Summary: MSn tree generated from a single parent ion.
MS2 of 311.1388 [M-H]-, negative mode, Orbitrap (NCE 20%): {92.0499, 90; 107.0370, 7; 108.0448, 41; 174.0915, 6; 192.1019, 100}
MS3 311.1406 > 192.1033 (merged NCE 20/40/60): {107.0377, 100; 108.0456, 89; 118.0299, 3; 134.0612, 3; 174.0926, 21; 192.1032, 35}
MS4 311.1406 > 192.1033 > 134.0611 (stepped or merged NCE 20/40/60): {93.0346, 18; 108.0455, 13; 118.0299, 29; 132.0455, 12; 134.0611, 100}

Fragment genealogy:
C18H19N2O3- -(C7H5NO)-> C11H14NO2- -(C3H6O)-> C8H8NO-
FORMULA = C18H20N2O3
SMILES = c1cccc(NC(=O)Nc2ccccc2OCC2CCCO2)c1
